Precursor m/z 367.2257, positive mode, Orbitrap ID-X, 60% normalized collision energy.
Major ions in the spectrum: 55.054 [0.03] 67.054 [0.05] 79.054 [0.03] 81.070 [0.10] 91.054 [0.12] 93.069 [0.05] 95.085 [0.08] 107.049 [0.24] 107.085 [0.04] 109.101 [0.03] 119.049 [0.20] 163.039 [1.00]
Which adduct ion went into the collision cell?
[M+H]+
Molecule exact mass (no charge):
366.2195
What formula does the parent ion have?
C24H31O3+
Key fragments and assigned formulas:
163.039 C9H7O3+, 119.049 C8H7O+, 81.070 C6H9+
Any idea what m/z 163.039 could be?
C9H7O3+
m/z 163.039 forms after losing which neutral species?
C15H24
Identify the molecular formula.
C24H30O3
Anyone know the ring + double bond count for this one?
10
Compound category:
Lipids and lipid-like molecules > Prenol lipids
To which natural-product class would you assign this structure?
Shikimates and Phenylpropanoids; Coumarins; Simple coumarins
Groups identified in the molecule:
benzene ring; prenyl
Proper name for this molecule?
Umbelliprenin
Predicted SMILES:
CC(C)=CCCC(C)=CCCC(C)=CCOc1ccc2ccc(=O)oc2c1
